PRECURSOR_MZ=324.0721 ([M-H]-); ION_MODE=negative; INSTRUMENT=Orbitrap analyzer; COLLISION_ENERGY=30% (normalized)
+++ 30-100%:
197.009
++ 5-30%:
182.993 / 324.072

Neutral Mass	325.0805
Candidate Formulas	C10H11F4N5O3 (-1.3 ppm), C12H15ClF3N3O2 (-3.4 ppm), C11H15N7OS2 (+4.4 ppm); 33 CHNOPSFCl formulas within 5 ppm
Formula	C12H15ClF3N3O2
Smiles	C1CCOC1CNC(=O)Cn1nc(C(F)(F)F)c(Cl)c1C
